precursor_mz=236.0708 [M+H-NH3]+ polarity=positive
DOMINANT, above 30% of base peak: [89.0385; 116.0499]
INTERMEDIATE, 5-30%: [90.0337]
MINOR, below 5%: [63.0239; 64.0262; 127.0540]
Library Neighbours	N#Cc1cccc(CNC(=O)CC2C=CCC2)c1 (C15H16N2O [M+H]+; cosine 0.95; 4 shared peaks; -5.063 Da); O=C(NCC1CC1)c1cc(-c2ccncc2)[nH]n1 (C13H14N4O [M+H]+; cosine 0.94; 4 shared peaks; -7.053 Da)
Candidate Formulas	C15H12N2O2 (+0.8 ppm), C13H17O3P (-5.8 ppm), C10H12F4N2O (+5.9 ppm); 19 CHNOPSFCl formulas within 10 ppm
Formula	C15H12N2O2
Smiles	N#Cc1ccccc1COc1ccc(C(N)=O)cc1
Name	4-[(2-cyanophenyl)methoxy]benzamide
Instrument	Bruker timsTOF Pro 2
Collision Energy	60 eV
Ccs	150.7
